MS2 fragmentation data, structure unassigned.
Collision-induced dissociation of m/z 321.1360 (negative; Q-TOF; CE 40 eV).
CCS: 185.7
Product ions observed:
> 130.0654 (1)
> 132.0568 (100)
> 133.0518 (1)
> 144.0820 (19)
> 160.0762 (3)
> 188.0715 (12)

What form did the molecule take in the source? [M-H]-. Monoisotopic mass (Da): 322.1430. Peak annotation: 188.0715 C11H10NO2-, 144.0820 C10H10N-, 132.0568 C7H6N3-. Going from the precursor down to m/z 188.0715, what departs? C7H7N3. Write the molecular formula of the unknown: C18H18N4O2. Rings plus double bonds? 12. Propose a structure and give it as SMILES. Cc1ccc(C(=O)NCC(=O)Nc2nc3ccccc3[nH]2)cc1C.
